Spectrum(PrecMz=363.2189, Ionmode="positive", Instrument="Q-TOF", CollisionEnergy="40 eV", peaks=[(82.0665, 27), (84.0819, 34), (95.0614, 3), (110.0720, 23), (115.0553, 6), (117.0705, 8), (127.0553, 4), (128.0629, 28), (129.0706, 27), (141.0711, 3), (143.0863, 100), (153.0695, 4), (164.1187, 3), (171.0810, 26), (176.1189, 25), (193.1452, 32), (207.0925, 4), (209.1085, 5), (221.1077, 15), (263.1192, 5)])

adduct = [M+H]+
formula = C22H26N4O
smiles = C1CC(n2ncc3c2CNC3)CCN1C(=O)C1CC12CCc1ccccc12
